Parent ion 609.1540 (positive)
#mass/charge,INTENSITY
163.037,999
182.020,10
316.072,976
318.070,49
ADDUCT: [2M+Na]+
FORMULA: C15H16ClNO3
FRAGMENTS: 163.037 C7H8NaO3+
GROUPS: carboxylic acid; amide; benzene ring; aryl chloride
SMILES: O=C(CC1(C(=O)O)CCC1)N1CCc2ccc(Cl)cc21
INSTRUMENT: Bruker timsTOF Pro 2
COLLISION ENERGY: 60 eV
CCS: 223.4
